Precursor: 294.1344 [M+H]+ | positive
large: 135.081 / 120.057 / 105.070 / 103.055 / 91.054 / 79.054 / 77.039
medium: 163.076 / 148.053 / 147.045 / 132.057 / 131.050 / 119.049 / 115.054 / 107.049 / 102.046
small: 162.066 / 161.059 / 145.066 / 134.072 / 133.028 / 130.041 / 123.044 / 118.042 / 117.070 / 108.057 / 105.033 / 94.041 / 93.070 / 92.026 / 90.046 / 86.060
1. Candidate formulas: C8H16F5N5O (-1.3 ppm), C15H19NO5 (+2.7 ppm), C13H24FNOS2 (-4.1 ppm); 23 CHNOPSFCl formulas within 10 ppm
2. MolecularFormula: C15H19NO5
3. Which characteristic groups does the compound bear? carboxylic acid, amide, methoxy, benzene ring
4. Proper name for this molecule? 3-[(6-methoxy-3,4-dihydro-2H-1-benzopyran-3-yl)formamido]-2-methylpropanoic acid
5. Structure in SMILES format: COc1ccc2c(c1)CC(C(=O)NCC(C)C(=O)O)CO2
6. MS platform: Bruker timsTOF Pro 2
7. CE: 60 eV
8. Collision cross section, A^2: 166.1
